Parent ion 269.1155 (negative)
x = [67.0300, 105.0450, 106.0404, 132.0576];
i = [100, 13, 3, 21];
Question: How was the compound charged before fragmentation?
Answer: [M-H]-
Question: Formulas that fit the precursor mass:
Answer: C13H14N6O (-0.5 ppm), C10H23FN2OS2 (-3.0 ppm), C8H14F4N6 (+4.3 ppm), C12H19ClN4O (-7.3 ppm), C7H19ClN6O3 (+7.6 ppm); 23 CHNOPSFCl formulas within 10 ppm
Question: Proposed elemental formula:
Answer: C13H14N6O
Question: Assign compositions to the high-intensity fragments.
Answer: 132.0576 C7H6N3-, 67.0300 C3H3N2-
Question: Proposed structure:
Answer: Cn1cnc2cc(C(=O)NCCn3ccnc3)cnc21
Question: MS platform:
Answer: Bruker timsTOF Pro 2
Question: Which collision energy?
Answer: 40 eV
Question: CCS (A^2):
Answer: 168.1
